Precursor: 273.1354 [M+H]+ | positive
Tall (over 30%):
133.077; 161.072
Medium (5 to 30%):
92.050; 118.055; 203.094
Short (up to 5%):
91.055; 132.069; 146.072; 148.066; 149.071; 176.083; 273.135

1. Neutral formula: C14H16N4O2
2. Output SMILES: CCCc1nc(Cn2c(=O)n(C)c3ccccc32)no1
3. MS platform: Bruker timsTOF Pro 2
4. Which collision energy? stepped 20/40/60 eV
5. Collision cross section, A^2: 161.1
